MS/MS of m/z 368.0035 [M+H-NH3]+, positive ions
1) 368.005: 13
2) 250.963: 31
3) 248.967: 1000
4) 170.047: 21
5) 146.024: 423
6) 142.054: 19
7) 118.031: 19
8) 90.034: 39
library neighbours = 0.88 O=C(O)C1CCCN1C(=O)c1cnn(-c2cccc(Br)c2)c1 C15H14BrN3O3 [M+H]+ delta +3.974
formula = C17H13BrN4O2
precursor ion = C17H11BrN3O2+
fragments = 248.967 C10H6BrN2O+, 146.024 C8H4NO2+, 90.034 C6H4N+
smiles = NC(=O)c1ccccc1NC(=O)c1cnn(-c2cccc(Br)c2)c1
instrument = Bruker timsTOF Pro 2
collision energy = 40 eV
ccs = 179.9
